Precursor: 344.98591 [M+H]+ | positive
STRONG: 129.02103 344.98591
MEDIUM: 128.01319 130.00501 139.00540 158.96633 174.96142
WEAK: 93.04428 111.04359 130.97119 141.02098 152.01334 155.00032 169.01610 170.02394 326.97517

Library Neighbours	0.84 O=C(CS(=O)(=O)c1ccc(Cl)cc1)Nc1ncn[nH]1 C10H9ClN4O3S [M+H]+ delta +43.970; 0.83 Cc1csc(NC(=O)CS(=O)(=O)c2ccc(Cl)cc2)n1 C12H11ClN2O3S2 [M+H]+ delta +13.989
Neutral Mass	343.9789
Formula	C13H10Cl2N2O3S
Rdbe	9
Groups	amide; sulfone; benzene ring; pyridine; aryl chloride
Smiles	c1cc(S(=O)(=O)CC(=O)Nc2ccc(Cl)cn2)ccc1Cl
Instrument	Orbitrap ID-X
Collision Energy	NCE 20/30/60 merged
